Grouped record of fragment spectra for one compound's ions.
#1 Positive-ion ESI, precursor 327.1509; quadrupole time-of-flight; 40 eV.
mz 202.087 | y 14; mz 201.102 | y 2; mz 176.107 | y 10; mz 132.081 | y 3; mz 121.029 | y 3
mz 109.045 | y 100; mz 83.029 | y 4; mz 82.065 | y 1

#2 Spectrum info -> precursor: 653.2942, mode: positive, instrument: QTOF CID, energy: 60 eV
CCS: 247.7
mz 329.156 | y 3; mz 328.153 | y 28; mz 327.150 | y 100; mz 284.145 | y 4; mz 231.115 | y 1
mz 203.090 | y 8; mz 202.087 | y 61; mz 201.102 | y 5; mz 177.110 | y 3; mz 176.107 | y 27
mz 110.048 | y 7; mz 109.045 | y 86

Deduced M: 326.1436 from 327.1509 as [M+H]+; 326.1435 from 653.2942 as [2M+H]+.
Question: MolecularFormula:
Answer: C19H19FN2O2
Question: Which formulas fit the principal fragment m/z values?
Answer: from the [2M+H]+ precursor, 327.150 C19H20FN2O2+; 202.087 C12H12NO2+; 201.102 C12H13N2O+; 176.107 C11H14NO+; 109.045 C7H6F+
Question: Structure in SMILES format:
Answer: O=C(NCc1ccccc1F)c1ccc(N2CCCCC2=O)cc1
